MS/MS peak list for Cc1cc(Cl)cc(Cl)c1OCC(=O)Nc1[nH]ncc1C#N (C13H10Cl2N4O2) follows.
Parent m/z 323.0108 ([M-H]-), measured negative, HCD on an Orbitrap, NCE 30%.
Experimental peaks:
147.030(100), 174.971(45), 104.025(9), 265.003(8), 41.998(6), 133.015(5), 90.009(4), 229.027(4), 120.019(4), 119.035(4), 287.032(3), 117.020(2).
